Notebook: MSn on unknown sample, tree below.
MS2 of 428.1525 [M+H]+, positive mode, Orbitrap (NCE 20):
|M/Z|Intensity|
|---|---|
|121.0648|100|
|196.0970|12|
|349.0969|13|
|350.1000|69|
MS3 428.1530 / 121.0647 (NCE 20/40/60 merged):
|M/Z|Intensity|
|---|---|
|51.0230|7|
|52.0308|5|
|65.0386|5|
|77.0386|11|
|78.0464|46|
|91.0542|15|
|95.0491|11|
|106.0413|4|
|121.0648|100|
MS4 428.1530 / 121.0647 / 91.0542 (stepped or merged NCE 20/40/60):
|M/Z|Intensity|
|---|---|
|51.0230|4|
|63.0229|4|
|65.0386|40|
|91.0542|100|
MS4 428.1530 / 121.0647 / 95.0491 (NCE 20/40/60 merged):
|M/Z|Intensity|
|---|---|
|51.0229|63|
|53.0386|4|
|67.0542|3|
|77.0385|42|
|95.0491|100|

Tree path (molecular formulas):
C23H26NO5S+, minus C15H17NO4S gives C8H9O+, minus CH2O gives C7H7+
C23H26NO5S+, minus C15H17NO4S gives C8H9O+, minus C2H2 gives C6H7O+
Candidate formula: C23H25NO5S. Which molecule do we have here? VII-31. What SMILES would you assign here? COc1ccc(CN(C(=O)Cc2cccs2)c2cc(OC)c(OC)c(OC)c2)cc1.
